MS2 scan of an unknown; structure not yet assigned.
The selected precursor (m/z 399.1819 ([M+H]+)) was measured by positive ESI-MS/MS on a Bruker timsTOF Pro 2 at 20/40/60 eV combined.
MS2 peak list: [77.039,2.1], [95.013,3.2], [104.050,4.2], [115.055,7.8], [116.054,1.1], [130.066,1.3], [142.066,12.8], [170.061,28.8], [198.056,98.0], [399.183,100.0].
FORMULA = C24H22N4O2
GROUPS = amide; benzene ring; pyridine; piperidine; imidazole
NAME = 2-[1-(6-phenoxypyridine-3-carbonyl)piperidin-4-yl]-1H-1,3-benzodiazole
SMILES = O=C(c1ccc(Oc2ccccc2)nc1)N1CCC(c2nc3ccccc3[nH]2)CC1
